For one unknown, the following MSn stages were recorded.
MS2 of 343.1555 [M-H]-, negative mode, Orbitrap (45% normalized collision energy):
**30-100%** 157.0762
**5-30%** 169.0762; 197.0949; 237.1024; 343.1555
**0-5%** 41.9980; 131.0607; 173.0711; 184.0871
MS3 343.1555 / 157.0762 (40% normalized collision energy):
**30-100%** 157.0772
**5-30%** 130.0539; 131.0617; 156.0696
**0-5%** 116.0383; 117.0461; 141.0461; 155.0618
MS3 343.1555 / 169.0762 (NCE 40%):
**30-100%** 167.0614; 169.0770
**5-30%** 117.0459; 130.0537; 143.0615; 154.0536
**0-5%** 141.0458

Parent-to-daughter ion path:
C21H19N4O-, minus C11H10N2O gives C10H9N2-
C21H19N4O-, minus C10H10N2O gives C11H9N2-
Predicted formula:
C21H20N4O
Molecular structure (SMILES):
Cn1cc(C(=O)N2CCCC2c2nc3ccccc3[nH]2)c2ccccc21
